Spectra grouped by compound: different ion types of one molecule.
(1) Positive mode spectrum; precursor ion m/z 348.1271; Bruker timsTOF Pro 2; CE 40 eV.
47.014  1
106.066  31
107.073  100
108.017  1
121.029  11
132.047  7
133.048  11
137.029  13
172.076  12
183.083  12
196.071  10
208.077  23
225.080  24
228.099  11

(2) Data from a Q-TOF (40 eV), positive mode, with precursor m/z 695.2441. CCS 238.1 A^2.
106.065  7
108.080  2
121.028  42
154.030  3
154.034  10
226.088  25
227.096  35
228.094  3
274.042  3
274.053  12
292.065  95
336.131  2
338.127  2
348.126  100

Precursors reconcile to 347.1198 from 348.1271 as [M+H]+, 347.1184 from 695.2441 as [2M+H]+.
Formula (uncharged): C18H21NO4S
What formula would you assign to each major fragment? from the [M+H]+ precursor, 225.080 C14H11NO2+; 208.077 C11H14NOS+; 183.083 C10H15OS+; 107.073 C7H9N+; 106.066 C7H8N+
Structure, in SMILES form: CC(C)(C)S(=O)(=O)Cc1cccc(NC(=O)c2ccccc2O)c1
Identify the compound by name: 2-hydroxy-N-{3-[(2-methylpropane-2-sulfonyl)methyl]phenyl}benzamide
